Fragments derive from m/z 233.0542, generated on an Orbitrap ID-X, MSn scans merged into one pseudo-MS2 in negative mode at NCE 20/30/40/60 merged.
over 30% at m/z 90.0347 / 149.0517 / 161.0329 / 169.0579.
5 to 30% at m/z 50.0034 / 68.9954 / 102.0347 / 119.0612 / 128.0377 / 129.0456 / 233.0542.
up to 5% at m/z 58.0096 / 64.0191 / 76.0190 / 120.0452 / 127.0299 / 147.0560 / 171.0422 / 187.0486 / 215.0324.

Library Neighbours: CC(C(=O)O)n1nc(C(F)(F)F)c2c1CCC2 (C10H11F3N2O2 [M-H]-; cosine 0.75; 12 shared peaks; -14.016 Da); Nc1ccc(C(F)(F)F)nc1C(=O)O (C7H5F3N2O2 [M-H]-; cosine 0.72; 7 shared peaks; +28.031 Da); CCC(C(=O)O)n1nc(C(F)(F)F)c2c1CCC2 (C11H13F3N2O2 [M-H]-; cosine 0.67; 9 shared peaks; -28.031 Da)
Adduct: [M-H]-
Candidate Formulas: C9H9F3N2O2 (-0.6 ppm), C14H12ClF (+1.4 ppm), C7H14N4OS2 (+2.4 ppm), C10H13F2O2P (-2.8 ppm); 7 CHNOPSFCl formulas within 5 ppm
Formula: C9H9F3N2O2
Fragments: 169.0579 C8H7F2N2-, 161.0329 C6H4F3N2-, 149.0517 C8H6FN2-, 129.0456 C8H5N2-, 128.0377 C8H4N2-, 119.0612 C7H7N2-, 90.0347 C6H4N-, 68.9954 CF3-
Smiles: FC(F)(F)c1nn(CC(=O)O)c2c1CCC2
